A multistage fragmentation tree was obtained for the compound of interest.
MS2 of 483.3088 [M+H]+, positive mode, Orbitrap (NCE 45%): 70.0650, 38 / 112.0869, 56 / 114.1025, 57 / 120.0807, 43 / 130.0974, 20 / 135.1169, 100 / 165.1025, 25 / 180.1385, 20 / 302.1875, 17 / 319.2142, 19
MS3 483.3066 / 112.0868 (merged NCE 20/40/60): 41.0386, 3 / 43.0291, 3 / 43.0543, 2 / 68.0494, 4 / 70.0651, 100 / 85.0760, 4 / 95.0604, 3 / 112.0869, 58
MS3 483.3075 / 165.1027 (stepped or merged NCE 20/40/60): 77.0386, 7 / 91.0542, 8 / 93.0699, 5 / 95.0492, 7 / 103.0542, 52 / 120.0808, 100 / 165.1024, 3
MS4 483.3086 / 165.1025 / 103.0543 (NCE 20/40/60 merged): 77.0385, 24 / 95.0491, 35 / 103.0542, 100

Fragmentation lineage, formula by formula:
C26H39N6O3+, minus C21H29N3O3 gives C5H10N3+
C26H39N6O3+, minus C17H26N4O2 gives C9H13N2O+, minus CH6N2O gives C8H7+
1. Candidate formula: C26H38N6O3
2. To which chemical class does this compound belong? Amino acids, peptides, and analogues
3. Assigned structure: NC(=O)C(Cc1ccccc1)NC(=O)C(CCCN=C(N)N)NC(=O)C12CC3CC(CC(C3)C1)C2
